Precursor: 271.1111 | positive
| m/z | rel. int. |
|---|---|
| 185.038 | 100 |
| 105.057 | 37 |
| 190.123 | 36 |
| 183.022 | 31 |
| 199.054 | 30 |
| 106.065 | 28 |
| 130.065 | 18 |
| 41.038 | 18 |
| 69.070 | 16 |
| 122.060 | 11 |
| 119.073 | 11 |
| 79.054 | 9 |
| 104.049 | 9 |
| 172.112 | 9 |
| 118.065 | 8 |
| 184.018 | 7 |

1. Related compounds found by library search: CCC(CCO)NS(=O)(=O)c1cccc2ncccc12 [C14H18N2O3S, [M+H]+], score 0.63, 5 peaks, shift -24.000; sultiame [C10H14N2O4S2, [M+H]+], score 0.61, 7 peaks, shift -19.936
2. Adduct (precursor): [M+H]+
3. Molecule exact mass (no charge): 270.1038
4. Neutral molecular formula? C12H18N2O3S
5. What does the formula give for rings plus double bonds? 5
6. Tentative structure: NS(=O)(=O)c1ccc(N2CCC(CO)CC2)cc1
7. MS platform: Orbitrap ID-X
8. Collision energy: 60% (normalized)
